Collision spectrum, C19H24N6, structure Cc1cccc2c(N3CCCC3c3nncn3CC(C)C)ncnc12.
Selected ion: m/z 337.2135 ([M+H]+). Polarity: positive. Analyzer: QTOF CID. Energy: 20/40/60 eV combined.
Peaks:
HIGH (above 30% of base peak): [337.2144 212.1192 122.0721]
MID (5-30%): [143.0612 178.1347 172.0877 185.0830 157.0642]
Ion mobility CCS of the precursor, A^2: 181.9
